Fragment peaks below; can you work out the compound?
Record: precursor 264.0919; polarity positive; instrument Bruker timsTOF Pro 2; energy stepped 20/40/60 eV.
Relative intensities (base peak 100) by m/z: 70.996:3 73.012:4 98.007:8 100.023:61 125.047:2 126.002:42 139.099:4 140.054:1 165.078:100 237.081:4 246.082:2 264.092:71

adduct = [M+H]+
neutral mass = 263.0841
precursor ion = C11H14N5OS+
fragments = 165.078 C7H9N4O+; 139.099 C6H11N4+; 126.002 C5H4NOS+; 100.023 C4H6NS+; 98.007 C4H4NS+
formula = C11H13N5OS
rdbe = 8
groups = amide, thiazole
smiles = Cc1ncsc1C(=O)Nc1nnc(C)n1C1CC1
